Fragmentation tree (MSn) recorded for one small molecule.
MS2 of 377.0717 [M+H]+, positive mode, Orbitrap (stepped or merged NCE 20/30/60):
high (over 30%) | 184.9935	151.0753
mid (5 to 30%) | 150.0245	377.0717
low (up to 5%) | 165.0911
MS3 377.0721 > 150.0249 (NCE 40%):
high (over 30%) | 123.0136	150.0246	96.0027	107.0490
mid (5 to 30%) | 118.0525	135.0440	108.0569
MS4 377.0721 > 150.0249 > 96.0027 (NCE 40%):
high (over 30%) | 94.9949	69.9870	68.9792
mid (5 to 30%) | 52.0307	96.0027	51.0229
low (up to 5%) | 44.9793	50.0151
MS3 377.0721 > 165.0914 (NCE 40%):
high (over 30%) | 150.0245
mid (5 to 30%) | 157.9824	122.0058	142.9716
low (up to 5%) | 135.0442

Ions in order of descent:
C18H18ClN2O3S+ -(C11H12ClO3)-> C7H6N2S+ -(C2H2N2)-> C5H4S+
C18H18ClN2O3S+ -(C8H5ClN2OS)-> C10H13O2+
What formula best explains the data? C18H17ClN2O3S
SMILES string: COc1ccc(CCC(=O)Nc2nc3ccc(Cl)cc3s2)cc1OC
